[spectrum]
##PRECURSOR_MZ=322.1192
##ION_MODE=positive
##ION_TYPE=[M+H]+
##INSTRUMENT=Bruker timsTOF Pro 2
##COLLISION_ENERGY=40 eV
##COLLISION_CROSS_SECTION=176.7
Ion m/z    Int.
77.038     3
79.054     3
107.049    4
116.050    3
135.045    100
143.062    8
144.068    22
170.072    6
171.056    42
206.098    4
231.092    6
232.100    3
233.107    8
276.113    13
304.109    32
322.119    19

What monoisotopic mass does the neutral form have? 321.1113
Formula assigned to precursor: C18H16N3O3+
Mass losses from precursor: H2O (water) to 304.109
Motif-indicating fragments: 77.038 = phenyl
Which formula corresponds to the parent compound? C18H15N3O3
What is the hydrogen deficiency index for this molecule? 13
Give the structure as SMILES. c1(C(=O)NCc2cccc(C(=O)O)c2)cccc(-n2ccnc2)c1
Annotated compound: 3-({[3-(1H-imidazol-1-yl)phenyl]formamido}methyl)benzoic acid
